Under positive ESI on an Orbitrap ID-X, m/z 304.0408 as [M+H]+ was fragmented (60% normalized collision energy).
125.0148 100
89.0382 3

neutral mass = 303.0330
formula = C15H11Cl2N3
fragments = 125.0148 C7H6Cl+
diagnostic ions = 125.0148 = chlorobenzyl
rdbe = 11
smiles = Clc1ccc(CNc2ncnc3ccc(Cl)cc23)cc1
name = 6-chloro-N-(4-chlorobenzyl)quinazolin-4-amine
